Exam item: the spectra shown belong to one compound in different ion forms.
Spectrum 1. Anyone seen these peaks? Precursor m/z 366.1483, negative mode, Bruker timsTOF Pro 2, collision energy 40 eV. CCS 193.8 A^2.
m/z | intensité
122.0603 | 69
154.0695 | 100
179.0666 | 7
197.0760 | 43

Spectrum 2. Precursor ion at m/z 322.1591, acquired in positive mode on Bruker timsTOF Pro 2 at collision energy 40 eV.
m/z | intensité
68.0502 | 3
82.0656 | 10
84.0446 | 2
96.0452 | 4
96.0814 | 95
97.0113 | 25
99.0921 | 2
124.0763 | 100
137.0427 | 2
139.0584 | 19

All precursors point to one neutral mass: 321.1501 from 366.1483 as [M+HCOO]-; 321.1518 from 322.1591 as [M+H]+.
Q: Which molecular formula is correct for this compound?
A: C16H23N3O2S
Q: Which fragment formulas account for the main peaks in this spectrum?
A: from the [M+H]+ precursor, 139.0584 C8H11S+; 124.0763 C7H10NO+; 97.0113 C5H5S+; 96.0814 C6H10N+; 82.0656 C5H8N+
Q: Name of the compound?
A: 3-(1-cyclopropyl-5-oxopyrrolidin-3-yl)-1-[2-methyl-3-(thiophen-2-yl)propyl]urea
Q: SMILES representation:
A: CC(CNC(=O)NC1CC(=O)N(C2CC2)C1)Cc1cccs1
